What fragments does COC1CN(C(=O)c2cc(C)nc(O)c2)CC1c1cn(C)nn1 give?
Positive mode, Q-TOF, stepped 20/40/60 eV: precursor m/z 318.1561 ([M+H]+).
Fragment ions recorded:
80.0500|17%; 94.0656|17%; 108.0449|70%; 121.0764|17%; 126.0918|31%; 136.0397|84%; 258.1242|17%; 318.1564|100%
